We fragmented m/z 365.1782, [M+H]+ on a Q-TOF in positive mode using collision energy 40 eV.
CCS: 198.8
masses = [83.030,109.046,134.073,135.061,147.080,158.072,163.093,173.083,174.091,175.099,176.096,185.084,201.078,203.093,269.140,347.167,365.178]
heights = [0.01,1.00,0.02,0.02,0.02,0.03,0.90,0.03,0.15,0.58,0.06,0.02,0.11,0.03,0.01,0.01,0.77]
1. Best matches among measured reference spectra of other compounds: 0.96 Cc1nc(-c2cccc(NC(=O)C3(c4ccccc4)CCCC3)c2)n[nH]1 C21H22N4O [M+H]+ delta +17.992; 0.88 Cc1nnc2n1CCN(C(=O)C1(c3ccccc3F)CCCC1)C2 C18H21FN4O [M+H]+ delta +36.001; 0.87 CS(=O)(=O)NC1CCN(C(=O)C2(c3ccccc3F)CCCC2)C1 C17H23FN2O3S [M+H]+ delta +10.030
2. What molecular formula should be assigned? C21H21FN4O
3. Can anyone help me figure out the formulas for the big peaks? 201.078 C10H9N4O+, 174.091 C11H12NO+, 163.093 C11H12F+, 109.046 C7H6F+
4. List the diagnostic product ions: 109.046 = fluorobenzyl
5. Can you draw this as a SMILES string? n1c(-c2cccc(NC(=O)C3(c4cccc(F)c4)CCCC3)c2)n[nH]c1C
6. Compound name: 1-(3-fluorophenyl)-N-[3-(5-methyl-1H-1,2,4-triazol-3-yl)phenyl]cyclopentane-1-carboxamide
